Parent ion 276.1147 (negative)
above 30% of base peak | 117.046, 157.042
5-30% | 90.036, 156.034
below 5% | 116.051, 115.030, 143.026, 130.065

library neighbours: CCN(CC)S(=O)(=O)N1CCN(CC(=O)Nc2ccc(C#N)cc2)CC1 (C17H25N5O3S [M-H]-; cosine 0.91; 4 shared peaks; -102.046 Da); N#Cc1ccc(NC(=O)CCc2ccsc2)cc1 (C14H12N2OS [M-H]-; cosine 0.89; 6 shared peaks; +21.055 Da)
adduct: [M-H]-
candidate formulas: C17H15N3O (+1.7 ppm), C12H15F4N3 (+6.4 ppm), C12H21FNO3P (-8.4 ppm); 18 CHNOPSFCl formulas within 10 ppm
formula: C17H15N3O
fragments: 157.042 C9H5N2O-, 156.034 C9H4N2O-, 117.046 C7H5N2-, 116.051 C8H6N-, 90.036 C6H4N-
smiles: N#Cc1cccc(NC(=O)CN2CCc3ccccc32)c1
instrument: Bruker timsTOF Pro 2
collision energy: 60 eV
ccs: 169.8
